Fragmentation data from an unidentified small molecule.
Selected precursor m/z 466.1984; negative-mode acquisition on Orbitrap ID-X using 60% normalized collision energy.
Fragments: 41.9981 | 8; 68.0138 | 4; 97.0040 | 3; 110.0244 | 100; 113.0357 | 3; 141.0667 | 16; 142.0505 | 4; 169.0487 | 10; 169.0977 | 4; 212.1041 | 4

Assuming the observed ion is [M-H]-, M is 466.1984 + 1.0073 = 467.2057 Da.
94 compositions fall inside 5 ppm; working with C22H30FN3O7 (-2.4 ppm; RDBE 9).
With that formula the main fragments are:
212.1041 C9H14N3O3-, loss of C13H15FO4
169.0977 C8H13N2O2-, loss of C14H16FNO5
142.0505 C6H8NO3-, loss of C16H21FN2O4
141.0667 C6H9N2O2-, loss of C16H20FNO5
110.0244 C5H4NO2-, loss of C17H25FN2O5
68.0138 C3H2NO-, loss of C19H27FN2O6
41.9981 CNO-, loss of C21H29FN2O6; cyanate
Substructures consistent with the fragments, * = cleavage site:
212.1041 *NC(=O)C(C)NC(=O)C(NC(*)=O)C(C)C
141.0667 *NC(=O)C(NC(*)=O)C(C)C
Pretty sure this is COC(=O)CC(NC(=O)C(C)NC(=O)C(NC(=O)OCc1ccccc1)C(C)C)C(=O)CF - formula checks out as C22H30FN3O7.
What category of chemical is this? Hybrid peptides
